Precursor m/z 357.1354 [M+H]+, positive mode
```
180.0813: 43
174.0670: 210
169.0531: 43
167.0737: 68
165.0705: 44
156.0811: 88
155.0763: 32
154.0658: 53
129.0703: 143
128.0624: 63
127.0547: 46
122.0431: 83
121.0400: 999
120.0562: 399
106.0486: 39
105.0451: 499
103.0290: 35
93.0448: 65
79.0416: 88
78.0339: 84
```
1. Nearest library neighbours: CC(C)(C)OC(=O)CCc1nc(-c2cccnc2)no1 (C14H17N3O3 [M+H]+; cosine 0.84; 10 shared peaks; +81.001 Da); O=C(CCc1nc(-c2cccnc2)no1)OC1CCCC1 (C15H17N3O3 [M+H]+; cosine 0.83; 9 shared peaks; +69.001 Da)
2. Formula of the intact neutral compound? C21H16N4O2
3. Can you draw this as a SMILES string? O=C1CC(c2nc(-c3cccnc3)no2)CN1c1cccc2ccccc12
4. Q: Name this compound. 1-(naphthalen-1-yl)-4-[3-(pyridin-3-yl)-1,2,4-oxadiazol-5-yl]pyrrolidin-2-one
5. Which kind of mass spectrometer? Bruker timsTOF Pro 2
6. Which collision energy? 60 eV
7. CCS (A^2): 192.6
